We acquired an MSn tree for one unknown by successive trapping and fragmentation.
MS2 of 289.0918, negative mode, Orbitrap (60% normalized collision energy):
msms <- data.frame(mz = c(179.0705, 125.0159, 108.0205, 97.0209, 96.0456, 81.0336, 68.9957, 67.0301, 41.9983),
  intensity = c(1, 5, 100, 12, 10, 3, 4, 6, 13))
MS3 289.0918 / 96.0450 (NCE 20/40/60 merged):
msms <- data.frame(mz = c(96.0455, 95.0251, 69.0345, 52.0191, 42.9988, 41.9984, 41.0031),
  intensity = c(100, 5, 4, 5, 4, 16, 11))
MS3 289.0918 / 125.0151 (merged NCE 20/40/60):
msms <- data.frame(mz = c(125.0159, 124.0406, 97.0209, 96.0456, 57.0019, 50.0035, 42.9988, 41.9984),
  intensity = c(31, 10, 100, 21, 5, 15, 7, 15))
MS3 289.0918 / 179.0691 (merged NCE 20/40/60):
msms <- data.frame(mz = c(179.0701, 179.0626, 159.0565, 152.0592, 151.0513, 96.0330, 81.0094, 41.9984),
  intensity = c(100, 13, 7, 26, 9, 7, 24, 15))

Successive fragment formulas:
C11H12F3N4O2-, minus C6H6F3N3O gives C5H6NO-
Adduct: [M-H]-
Formula: C11H13F3N4O2
Smiles: O=C1CCCC(C(=O)Nc2cnn(CC(F)(F)F)c2)N1
